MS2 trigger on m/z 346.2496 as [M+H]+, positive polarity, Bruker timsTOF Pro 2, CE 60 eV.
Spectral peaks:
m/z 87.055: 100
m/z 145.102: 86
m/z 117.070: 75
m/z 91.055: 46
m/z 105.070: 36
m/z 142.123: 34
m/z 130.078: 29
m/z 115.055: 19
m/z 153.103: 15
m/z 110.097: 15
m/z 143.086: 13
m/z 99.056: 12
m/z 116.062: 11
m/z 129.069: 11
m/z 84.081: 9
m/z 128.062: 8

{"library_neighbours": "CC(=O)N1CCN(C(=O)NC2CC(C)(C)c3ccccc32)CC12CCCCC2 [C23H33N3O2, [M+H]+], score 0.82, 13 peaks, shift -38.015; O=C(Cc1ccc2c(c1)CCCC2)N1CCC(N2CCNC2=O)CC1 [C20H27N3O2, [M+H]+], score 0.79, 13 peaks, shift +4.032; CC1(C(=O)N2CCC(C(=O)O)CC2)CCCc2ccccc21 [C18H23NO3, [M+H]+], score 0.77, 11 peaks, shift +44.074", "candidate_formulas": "C20H31N3O2 (+2.0 ppm), C18H36NO3P (-2.8 ppm), C15H32ClN7 (+4.5 ppm), C18H30F3N3 (+9.1 ppm), C16H27N9 (+9.8 ppm); 15 CHNOPSFCl formulas within 10 ppm", "formula": "C20H31N3O2", "precursor_ion": "C20H32N3O2+", "fragments": "145.102 C11H13+; 142.123 C8H16NO+; 130.078 C10H10+; 117.070 C9H9+; 115.055 C9H7+; 105.070 C8H9+; 91.055 C7H7+; 87.055 C3H7N2O+", "groups": "methoxy; tertiary amine; urea; benzene ring; piperidine", "smiles": "COC1CCN(CCNC(=O)NC2CCCCc3ccccc32)CC1", "name": "3-[2-(4-methoxypiperidin-1-yl)ethyl]-1-{6,7,8,9-tetrahydro-5H-benzo[7]annulen-5-yl}urea"}
